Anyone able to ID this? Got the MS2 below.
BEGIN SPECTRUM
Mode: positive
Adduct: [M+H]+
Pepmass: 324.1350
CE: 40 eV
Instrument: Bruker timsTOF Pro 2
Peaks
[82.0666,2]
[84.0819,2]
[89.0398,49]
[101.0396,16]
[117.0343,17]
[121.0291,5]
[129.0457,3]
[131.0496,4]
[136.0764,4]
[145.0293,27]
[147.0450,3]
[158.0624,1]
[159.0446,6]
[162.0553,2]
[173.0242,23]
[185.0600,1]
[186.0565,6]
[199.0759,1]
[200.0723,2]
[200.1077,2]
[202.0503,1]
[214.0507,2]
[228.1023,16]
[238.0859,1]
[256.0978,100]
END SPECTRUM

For [M+H]+ the neutral molecule weighs 324.1350 - 1.0073 = 323.1277.
My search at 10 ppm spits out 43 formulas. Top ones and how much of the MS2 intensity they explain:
C11H17N9OS +0.1 ppm, 100%
C18H17N3O3 +2.3 ppm, 100%
C13H18ClN7O +4.9 ppm, 100%
Rather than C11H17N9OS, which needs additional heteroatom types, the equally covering C18H17N3O3 is selected (+2.3 ppm, RDBE 12).
Assign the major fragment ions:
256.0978 C15H14NO3+, loss of C3H4N2
228.1023 C14H14NO2+, loss of C4H4N2O
186.0565 C11H8NO2+, loss of C7H10N2O
173.0242 C10H5O3+, loss of C8H13N3
145.0293 C9H5O2+, loss of C9H13N3O
117.0343 C8H5O+, loss of C10H13N3O2
101.0396 C8H5+, loss of C10H13N3O3
Product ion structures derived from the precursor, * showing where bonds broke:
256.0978 *CC1CCCN1C(=O)c1cc(=O)c2ccccc2o1
173.0242 *C(=O)c1cc(=O)c2ccccc2o1
145.0293 *c1cc(=O)c2ccccc2o1
Assigned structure O=C(c1cc(=O)c2ccccc2o1)N1CCCC1Cn1cccn1; molecular formula C18H17N3O3.
